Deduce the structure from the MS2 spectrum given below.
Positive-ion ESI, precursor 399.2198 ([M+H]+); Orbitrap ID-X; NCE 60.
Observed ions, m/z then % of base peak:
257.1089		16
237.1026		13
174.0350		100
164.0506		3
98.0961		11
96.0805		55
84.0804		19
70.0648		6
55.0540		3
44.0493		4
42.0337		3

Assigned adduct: [M+H]+. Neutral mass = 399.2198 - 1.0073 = 398.2125 Da.
Elemental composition C22H27FN4O2 (+1.8 ppm, RDBE 11), picked from 33 formulas within 5 ppm.
Annotated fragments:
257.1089 C15H14FN2O+, loss of C7H14N2O
237.1026 C15H13N2O+, loss of C7H15FN2O
174.0350 C10H5FNO+, loss of C12H23N3O
98.0961 C6H12N+, loss of C16H16FN3O2
96.0805 C6H10N+, loss of C16H18FN3O2
84.0804 C5H10N+, loss of C17H18FN3O2; tetrahydropyridinium (piperidine type)
70.0648 C4H8N+, loss of C18H20FN3O2; pyrrolinium (proline/pyrrolidine immonium)
55.0540 C4H7+, loss of C18H21FN4O2
44.0493 C2H6N+, loss of C20H22FN3O2
Structural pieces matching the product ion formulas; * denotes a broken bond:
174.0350 *C(=O)c1cc2cccnc2cc1F
98.0961 *CN1CCC(*)CC1
96.0805 *CN1CCC(*)CC1
84.0804 *C1CCN(*)CC1
The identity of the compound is CN(C(=O)c1cc2cccnc2cc1F)C1CCN(CC(=O)N2CCCC2)CC1, formula C22H27FN4O2.
